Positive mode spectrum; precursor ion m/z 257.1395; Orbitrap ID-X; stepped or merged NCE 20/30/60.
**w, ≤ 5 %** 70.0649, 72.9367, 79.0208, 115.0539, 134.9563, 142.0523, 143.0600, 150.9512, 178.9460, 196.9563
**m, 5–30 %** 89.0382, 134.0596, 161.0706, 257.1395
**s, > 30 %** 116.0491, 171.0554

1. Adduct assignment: [M+H]+
2. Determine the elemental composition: C14H16N4O
3. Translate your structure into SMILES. NC1CCN(C(=O)c2ccc(-c3cn[nH]c3)cc2)C1
4. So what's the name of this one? (3R)-1-[4-(1H-pyrazol-4-yl)benzoyl]pyrrolidin-3-amine
